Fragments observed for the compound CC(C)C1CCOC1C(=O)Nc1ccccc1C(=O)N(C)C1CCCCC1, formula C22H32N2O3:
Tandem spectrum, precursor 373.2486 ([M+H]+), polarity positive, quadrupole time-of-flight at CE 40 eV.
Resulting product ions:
113.0969; 1000 [C7H13O+] | 260.1290; 624 [C15H18NO3+] | 114.1286; 351 [C7H16N+] | 83.0867; 309 [C6H11+] | 242.1188; 212 [C15H16NO2+] | 188.0715; 200 [C11H10NO2+] | 200.0719; 199 [C12H10NO2+] | 120.0454; 186 [C7H6NO+] | 95.0865; 173 [C7H11+] | 224.1080; 132 [C15H14NO+] | 148.0399; 117 [C8H6NO2+] | 146.0245; 79 [C8H4NO2+]
CCS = 192.2
